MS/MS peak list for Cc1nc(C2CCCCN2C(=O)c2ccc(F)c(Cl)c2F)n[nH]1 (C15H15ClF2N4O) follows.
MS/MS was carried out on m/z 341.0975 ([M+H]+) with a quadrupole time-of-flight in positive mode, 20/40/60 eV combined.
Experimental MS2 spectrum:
96.984 , 3.4
146.981 , 21.2 = C6H2ClF2+
150.103 , 21.0
174.977 , 100.0 = C7H2ClF2O+
272.041 , 3.0
341.098 , 91.6 = C15H16ClF2N4O+
